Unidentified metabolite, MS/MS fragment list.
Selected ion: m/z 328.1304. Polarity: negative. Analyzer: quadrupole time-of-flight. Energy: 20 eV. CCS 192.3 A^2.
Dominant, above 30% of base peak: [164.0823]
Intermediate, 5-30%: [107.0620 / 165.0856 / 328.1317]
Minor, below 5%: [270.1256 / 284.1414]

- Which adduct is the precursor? [M-H]-
- Molecule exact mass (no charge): 329.1376
- Any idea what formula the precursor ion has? C17H18N3O4-
- Annotate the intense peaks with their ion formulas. 164.0823 C8H10N3O-; 107.0620 C6H7N2-
- Formula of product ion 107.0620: C6H7N2-
- Fragment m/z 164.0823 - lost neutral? C9H8O3
- Composition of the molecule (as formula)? C17H19N3O4
- Equivalents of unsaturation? 10
- Which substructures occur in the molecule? carboxylic acid; amide; benzene ring; pyrimidine
- Structural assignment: Cc1ncc(C(=O)N(C)Cc2ccc(OCC(=O)O)cc2)c(C)n1
